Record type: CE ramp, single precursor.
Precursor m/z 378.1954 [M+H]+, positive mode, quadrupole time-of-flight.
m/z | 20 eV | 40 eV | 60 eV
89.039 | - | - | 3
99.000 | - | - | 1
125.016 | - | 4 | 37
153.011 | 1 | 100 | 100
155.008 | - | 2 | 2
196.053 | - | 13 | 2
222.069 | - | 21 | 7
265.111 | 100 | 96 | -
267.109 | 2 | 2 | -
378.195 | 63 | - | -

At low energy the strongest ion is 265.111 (C14H18ClN2O+), but at high energy 153.011 (C8H6ClO+) outgrows it.
- Interpreted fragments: 265.111 C14H18ClN2O+, 222.069 C12H13ClNO+, 196.053 C10H11ClNO+, 153.011 C8H6ClO+, 125.016 C7H6Cl+
- Which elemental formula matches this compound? C20H28ClN3O2
- Write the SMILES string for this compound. Cc1ccc(C(=O)N2CCN(C(C)C(=O)N3CCCCC3)CC2)cc1Cl
